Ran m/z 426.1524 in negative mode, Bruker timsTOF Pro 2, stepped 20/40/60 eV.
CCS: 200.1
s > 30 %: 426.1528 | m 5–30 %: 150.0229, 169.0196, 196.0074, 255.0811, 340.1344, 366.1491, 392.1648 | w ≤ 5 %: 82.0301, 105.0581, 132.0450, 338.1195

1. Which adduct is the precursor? [M-H]-
2. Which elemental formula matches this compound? C19H29N3O4S2
3. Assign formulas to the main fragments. 392.1648 C19H26N3O4S-, 366.1491 C17H24N3O4S-, 340.1344 C15H22N3O4S-, 255.0811 C11H15N2O3S-, 196.0074 C8H6NO3S-, 169.0196 C7H7NO2S-, 150.0229 C4H8NO3S-, 105.0581 C7H7N-
4. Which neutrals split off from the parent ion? H2S (hydrogen sulfide) to 392.1648
5. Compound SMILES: Cc1ccc(NC(=O)CN2CCSCCC2C)cc1S(=O)(=O)N1CCOCC1
